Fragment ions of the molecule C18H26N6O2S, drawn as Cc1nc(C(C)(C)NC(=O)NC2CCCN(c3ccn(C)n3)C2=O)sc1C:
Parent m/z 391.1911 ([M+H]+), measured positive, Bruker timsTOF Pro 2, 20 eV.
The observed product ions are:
         peak       peak_mz    norm. int.
-----------------------------------------
            1      150.1034             5
            2      154.0691            77
            3      177.1144             5
            4      195.1246           100
            5      197.0749            31
            6      221.1040             5
            7      238.1309            13
            8      391.1922            11
CCS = 197.3
